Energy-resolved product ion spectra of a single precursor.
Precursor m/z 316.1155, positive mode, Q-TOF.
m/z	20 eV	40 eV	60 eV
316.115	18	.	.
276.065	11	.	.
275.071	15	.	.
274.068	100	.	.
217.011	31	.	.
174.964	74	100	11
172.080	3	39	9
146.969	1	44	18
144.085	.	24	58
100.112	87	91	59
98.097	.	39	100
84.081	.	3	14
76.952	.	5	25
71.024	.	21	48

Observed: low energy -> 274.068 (C10H16N3O2S2+) base peak; high energy -> 98.097 (C6H12N+) base peak.
So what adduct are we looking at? [M+H]+. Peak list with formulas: 274.068 C10H16N3O2S2+, 217.011 C7H9N2O2S2+, 174.964 C4H3N2O2S2+, 172.080 C8H14NOS+, 146.969 C3H3N2OS2+, 144.085 C7H14NS+, 100.112 C6H14N+, 98.097 C6H12N+. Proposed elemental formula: C13H21N3O2S2. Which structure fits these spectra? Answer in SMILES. CC(C)Oc1nnc(SCC(=O)N2CCCCCC2)s1.
